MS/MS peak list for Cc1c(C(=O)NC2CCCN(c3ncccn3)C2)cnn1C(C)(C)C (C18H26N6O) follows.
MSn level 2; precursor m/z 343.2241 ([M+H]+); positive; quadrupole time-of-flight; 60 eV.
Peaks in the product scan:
ABUNDANT (above 30% of base peak): 109.040 [C5H5N2O+]. LESS ABUNDANT (5-30%): 134.072 [C7H8N3+]; 162.103 [C9H12N3+]. LOW ABUNDANCE (below 5%): 82.029 [C4H4NO+]; 108.056 [C5H6N3+].
Ion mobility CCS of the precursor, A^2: 186.8
